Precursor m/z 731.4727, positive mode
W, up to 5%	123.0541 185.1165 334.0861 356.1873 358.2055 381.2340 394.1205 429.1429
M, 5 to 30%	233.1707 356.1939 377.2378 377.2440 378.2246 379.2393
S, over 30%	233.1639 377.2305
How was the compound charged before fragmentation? [2M+Na]+
Monoisotopic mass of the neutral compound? 354.2420
So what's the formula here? C21H30N4O
Functional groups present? urea, benzene ring, pyrazole
Predicted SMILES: Cc1ccc(CC2CN(C(=O)NC(C)Cc3c(C)nn(C)c3C)C2)cc1
Instrument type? Bruker timsTOF Pro 2
Energy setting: 60 eV
CCS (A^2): 268.9
